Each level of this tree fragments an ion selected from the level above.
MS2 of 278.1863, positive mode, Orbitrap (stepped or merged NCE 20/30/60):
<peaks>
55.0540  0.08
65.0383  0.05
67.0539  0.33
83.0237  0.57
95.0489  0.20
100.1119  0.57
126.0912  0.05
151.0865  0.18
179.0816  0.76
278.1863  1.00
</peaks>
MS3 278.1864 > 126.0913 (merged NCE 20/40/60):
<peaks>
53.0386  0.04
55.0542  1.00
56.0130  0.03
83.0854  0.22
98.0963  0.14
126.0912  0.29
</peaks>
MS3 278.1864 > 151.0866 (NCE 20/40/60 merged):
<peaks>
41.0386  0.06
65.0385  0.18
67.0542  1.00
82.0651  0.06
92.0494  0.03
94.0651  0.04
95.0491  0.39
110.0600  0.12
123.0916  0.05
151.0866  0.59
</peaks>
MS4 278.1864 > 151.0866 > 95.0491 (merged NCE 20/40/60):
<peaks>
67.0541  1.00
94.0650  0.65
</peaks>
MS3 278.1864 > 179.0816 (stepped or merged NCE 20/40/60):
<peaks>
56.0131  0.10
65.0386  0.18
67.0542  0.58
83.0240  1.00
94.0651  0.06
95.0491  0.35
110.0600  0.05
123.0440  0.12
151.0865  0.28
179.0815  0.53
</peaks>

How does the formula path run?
C15H24N3O2+ -(C8H12N2O)-> C7H12NO+
C15H24N3O2+ -(C7H13NO)-> C8H11N2O+ -(C2H4N2)-> C6H7O+
C15H24N3O2+ -(C6H13N)-> C9H11N2O2+
Precursor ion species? [M+H]+. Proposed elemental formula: C15H23N3O2. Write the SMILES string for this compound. Cc1noc(C2C(C(=O)N3CCCCCC3)C2(C)C)n1.
